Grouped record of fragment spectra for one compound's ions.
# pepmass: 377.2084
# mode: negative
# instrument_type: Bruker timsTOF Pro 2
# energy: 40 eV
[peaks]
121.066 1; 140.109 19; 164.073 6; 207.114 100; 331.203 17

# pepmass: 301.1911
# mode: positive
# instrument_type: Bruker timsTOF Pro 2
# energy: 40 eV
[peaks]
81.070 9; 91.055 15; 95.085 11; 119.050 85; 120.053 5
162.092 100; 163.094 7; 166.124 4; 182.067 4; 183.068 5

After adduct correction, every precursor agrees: 332.2102 from 377.2084 as [M+HCOO]-, 332.2100 from 301.1911 as [M+H-CH3OH]+.
{"formula": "C19H28N2O3", "fragments": "from the [M+H-CH3OH]+ precursor, 162.092 C10H12NO+, 119.050 C8H7O+, 95.085 C7H11+, 91.055 C7H7+, 81.070 C6H9+", "smiles": "COCc1cccc(C(=O)NCCNC(=O)CC2CCCCC2)c1"}
